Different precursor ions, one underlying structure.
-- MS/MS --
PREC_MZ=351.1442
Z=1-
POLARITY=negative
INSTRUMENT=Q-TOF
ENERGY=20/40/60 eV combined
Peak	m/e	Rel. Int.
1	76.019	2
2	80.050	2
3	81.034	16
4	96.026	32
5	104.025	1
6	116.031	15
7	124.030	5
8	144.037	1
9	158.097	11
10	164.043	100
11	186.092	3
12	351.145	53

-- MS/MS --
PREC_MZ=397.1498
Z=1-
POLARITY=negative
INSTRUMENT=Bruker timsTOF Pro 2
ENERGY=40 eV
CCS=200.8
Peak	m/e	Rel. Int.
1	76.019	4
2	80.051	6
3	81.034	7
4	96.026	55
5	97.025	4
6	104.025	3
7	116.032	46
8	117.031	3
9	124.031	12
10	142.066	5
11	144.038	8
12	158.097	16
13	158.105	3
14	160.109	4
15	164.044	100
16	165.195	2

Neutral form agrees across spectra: 352.1515 from 351.1442 as [M-H]-; 352.1516 from 397.1498 as [M+HCOO]-.
Molecular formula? C17H19F3N4O
Key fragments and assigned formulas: from the [M-H]- precursor, 186.092 C12H12NO-, 164.043 C5H5F3N3-, 158.097 C11H12N-, 124.030 C5H3FN3-, 116.031 C5H4F2N-
Give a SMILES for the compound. CC1(C)CC(NC(=O)Nc2ccn(CC(F)(F)F)n2)c2ccccc21
